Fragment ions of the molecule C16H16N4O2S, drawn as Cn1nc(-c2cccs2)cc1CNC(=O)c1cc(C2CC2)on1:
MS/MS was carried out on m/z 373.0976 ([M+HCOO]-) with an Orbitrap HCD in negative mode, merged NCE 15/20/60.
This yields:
strong (>30%): 108.045 [C6H6NO-] 44.998 327.091 [C16H15N4O2S-]
